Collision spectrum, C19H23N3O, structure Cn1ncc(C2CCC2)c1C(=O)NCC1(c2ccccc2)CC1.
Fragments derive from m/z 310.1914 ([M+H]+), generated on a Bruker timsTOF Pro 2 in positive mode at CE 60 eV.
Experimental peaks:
mass Relative ion
109.0769 100 C6H9N2+
91.0547 58 C7H7+
103.0548 52 C8H7+
152.0827 24 C7H10N3O+
116.0627 16 C9H8+
77.0390 12 C6H5+
115.0553 11 C9H7+
83.0608 10 C4H7N2+
129.0704 9 C10H9+
82.0658 8 C5H8N+
135.0561 8 C7H7N2O+
107.0611 8 C6H7N2+
109.0404 6 C5H5N2O+
128.0629 6 C10H8+
80.0504 5 C5H6N+
131.0861 4 C10H11+
95.0608 4 C5H7N2+
92.0373 4 C5H4N2+
Ion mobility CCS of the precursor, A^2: 176.5
